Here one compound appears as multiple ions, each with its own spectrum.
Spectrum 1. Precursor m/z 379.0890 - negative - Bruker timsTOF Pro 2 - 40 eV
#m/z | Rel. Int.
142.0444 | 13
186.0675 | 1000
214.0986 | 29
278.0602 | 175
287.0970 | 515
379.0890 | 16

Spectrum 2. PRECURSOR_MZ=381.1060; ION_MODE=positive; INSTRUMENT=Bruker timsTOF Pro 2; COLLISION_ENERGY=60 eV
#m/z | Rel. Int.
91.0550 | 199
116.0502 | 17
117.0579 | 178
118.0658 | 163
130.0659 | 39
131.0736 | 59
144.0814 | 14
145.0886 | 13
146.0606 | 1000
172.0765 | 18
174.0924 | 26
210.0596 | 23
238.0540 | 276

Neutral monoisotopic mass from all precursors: 380.0963 from 379.0890 as [M-H]-; 380.0987 from 381.1060 as [M+H]+.
What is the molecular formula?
C16H20N4O3S2
Give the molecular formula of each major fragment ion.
from the [M+H]+ precursor, 238.0540 C11H12NO3S+, 146.0606 C9H8NO+, 118.0658 C8H8N+, 117.0579 C8H7N+, 91.0550 C7H7+
Structural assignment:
Cc1cc(N2CCCS2(=O)=O)ccc1C(=O)Nc1nnc(C(C)C)s1
What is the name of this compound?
4-(1,1-dioxo-1lambda6,2-thiazolidin-2-yl)-2-methyl-N-[5-(propan-2-yl)-1,3,4-thiadiazol-2-yl]benzamide
